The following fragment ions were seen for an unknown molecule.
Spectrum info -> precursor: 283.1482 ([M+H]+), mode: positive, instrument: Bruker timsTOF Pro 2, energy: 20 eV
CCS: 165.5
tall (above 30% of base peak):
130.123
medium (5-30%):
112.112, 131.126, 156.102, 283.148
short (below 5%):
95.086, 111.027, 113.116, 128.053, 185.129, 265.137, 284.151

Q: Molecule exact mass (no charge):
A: 282.1402
Q: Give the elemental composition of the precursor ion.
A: C14H23N2O2S+
Q: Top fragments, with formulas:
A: 156.102 C8H14NO2+, 130.123 C7H16NO+, 112.112 C7H14N+
Q: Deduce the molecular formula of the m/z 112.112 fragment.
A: C7H14N+
Q: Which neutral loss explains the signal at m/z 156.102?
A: C6H9NS
Q: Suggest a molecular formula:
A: C14H22N2O2S
Q: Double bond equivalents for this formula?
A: 5
Q: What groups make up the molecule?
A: urea; morpholine; thiophene
Q: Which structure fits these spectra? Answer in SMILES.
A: C(CNC(=O)N1CC(C)OC(C)(C)C1)c1ccsc1
